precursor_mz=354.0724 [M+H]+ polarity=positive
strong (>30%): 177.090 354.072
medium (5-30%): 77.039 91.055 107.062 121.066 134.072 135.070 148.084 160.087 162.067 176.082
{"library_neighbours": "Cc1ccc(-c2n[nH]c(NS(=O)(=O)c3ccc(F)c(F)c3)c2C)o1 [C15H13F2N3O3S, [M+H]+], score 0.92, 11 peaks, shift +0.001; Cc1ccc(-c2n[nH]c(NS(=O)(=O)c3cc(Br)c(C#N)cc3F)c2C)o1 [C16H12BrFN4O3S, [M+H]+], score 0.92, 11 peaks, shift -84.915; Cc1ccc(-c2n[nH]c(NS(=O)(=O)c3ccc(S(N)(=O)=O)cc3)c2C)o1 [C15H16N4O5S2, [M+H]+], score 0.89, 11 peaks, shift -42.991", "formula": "C15H13F2N3O3S", "fragments": "176.082 C9H10N3O+; 160.087 C9H10N3+; 134.072 C7H8N3+; 77.039 C6H5+", "diagnostic_ions": "77.039 = phenyl", "name": "2,5-difluoro-N-[4-methyl-3-(5-methylfuran-2-yl)-1H-pyrazol-5-yl]benzene-1-sulfonamide", "smiles": "Cc1ccc(-c2n[nH]c(NS(=O)(=O)c3cc(F)ccc3F)c2C)o1", "instrument": "Bruker timsTOF Pro 2", "collision_energy": "stepped 20/40/60 eV", "ccs": "178.2"}
